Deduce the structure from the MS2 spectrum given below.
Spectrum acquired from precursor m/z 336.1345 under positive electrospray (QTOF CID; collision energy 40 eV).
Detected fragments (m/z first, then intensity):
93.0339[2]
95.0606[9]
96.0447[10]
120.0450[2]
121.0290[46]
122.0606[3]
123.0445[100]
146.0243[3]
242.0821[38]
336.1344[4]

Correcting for [M+H]+, the parent compound comes out at 336.1345 - 1.0073 = 335.1272 Da.
Of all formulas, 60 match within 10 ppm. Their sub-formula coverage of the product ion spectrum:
C19H17N3O3 +0.7 ppm, 100%
C9H15F2N9O3 +1.9 ppm, 99%
C11H21N5O5S +2.6 ppm, 99%
C16H18FN3O4 -2.7 ppm, 100%
Parsimony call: C19H17N3O3 (+0.7 ppm, RDBE 13) beats C16H18FN3O4, which covers the fragments equally but needs more heteroatom kinds.
Fragment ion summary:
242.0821 C14H12NO3+, loss of C5H6N2
123.0445 C7H7O2+, loss of C12H11N3O
122.0606 C7H8NO+, loss of C12H10N2O2
121.0290 C7H5O2+, loss of C12H13N3O
96.0447 C5H6NO+, loss of C14H12N2O2
95.0606 C5H7N2+, loss of C14H11NO3
Taken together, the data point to c1ccc(NC(=O)c2ccc(NC(=O)c3ccc(CC)o3)cc2)cn1 (C19H17N3O3).
